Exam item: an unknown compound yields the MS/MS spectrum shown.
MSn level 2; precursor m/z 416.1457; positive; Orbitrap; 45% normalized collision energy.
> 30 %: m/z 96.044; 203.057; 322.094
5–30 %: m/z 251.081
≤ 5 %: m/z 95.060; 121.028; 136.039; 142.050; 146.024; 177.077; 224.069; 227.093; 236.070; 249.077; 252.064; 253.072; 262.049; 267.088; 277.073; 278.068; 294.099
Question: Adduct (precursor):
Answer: [M+H]+
Question: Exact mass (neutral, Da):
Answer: 415.1393
Question: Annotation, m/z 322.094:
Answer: C16H12N5O3+
Question: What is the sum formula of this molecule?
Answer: C21H17N7O3
Question: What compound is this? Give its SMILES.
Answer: Cc1c(C(=O)Nc2cccc(C(=O)Nc3ccncc3)c2)cnn1-c1ccc(=O)[nH]n1
